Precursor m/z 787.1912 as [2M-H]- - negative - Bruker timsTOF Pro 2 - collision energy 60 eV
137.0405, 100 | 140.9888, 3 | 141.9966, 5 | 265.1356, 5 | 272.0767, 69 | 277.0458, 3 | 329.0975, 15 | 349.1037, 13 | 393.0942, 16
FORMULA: C18H19FN2O5S
NAME: 5-{[2-(3-fluorophenyl)-5,5-dimethylmorpholin-4-yl]sulfonyl}pyridine-3-carboxylic acid
SMILES: CC1(C)COC(c2cccc(F)c2)CN1S(=O)(=O)c1cncc(C(=O)O)c1
